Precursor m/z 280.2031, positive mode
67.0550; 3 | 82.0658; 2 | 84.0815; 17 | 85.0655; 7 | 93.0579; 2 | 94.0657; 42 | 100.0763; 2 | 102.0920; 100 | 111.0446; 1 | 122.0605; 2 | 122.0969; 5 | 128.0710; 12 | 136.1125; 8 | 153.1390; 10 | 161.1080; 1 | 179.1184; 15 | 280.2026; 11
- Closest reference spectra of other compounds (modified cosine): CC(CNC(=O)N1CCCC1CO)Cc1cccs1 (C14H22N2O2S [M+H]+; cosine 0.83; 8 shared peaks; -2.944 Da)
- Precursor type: [M+H]+
- Monoisotopic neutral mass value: 279.1947
- Chemical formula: C15H25N3O2
- Structural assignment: CC(CCc1cccn1C)NC(=O)N1CCCC1CO
- MS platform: Bruker timsTOF Pro 2
- Energy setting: stepped 20/40/60 eV
- Collision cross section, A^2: 164.4
